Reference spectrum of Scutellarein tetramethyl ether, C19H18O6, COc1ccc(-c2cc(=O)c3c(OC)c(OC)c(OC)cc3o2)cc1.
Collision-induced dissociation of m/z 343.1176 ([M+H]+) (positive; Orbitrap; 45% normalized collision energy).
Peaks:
major [over 30%] | 282.0896,299.0925,313.0718
moderate [5 to 30%] | 135.0441,168.0419,253.0865,254.0942,267.0656,281.0817,285.0768,297.0767,309.0769,310.0848,311.0930,327.0873,343.1183
